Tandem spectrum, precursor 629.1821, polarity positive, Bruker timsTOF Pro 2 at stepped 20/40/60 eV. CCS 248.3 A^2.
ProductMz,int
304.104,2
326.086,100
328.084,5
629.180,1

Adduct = [2M+Na]+
Neutral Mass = 303.0963
Formula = C13H21NO3S2
